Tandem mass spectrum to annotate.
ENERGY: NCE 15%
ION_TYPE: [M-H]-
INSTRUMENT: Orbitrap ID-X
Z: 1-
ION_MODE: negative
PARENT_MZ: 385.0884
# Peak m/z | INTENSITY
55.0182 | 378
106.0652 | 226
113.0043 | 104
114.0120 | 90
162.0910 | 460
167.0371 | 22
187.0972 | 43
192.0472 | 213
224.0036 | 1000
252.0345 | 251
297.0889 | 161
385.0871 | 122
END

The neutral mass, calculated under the [M-H]- assumption, is 385.0884 + 1.0073 = 386.0957 Da.
Mass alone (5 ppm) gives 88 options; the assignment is C19H19ClN4OS, error -2.9 ppm, RDBE 12.
Product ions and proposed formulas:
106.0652 C7H8N-, loss of C12H10ClN3OS
55.0182 C3H3O-, loss of C16H15ClN4S
Spectrum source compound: Cc1ccc(NC(=O)C(C)Sc2nnc(C)n2-c2cccc(Cl)c2)cc1, C19H19ClN4OS.
